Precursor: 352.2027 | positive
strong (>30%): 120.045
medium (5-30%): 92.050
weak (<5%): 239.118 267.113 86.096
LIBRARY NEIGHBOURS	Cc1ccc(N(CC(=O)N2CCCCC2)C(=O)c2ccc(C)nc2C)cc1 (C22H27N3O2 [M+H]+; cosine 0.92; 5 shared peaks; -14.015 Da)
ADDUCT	[M+H]+
FORMULA	C21H25N3O2
SMILES	Cc1ccc(N(CC(=O)N2CCCCC2)C(=O)c2ccc(C)nc2)cc1
INSTRUMENT	Bruker timsTOF Pro 2
COLLISION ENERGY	40 eV
CCS	192.6
